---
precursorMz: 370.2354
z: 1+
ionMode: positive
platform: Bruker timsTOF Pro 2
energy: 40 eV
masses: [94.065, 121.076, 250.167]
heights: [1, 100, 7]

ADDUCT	[M+H]+
FORMULA	C19H27N7O
SMILES	C1CN(c2nc(C(=O)NC)nc(C)c2C)CC1NCc1cnc2n1CCC2
